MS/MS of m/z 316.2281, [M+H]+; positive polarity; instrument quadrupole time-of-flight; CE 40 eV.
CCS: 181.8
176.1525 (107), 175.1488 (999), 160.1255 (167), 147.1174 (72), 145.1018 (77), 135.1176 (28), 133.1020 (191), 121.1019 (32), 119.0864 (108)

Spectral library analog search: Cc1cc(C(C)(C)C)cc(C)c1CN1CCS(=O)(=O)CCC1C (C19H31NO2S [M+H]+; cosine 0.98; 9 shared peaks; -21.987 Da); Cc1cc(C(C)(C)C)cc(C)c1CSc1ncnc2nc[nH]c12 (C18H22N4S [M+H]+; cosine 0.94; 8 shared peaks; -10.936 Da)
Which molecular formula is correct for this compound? C20H29NO2
Annotate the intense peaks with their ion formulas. 175.1488 C13H19+; 160.1255 C12H16+; 147.1174 C11H15+; 145.1018 C11H13+; 121.1019 C9H13+; 119.0864 C9H11+
Can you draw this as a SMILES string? C1CC2CC(C(=O)O)C1N2Cc1c(C)cc(C(C)(C)C)cc1C
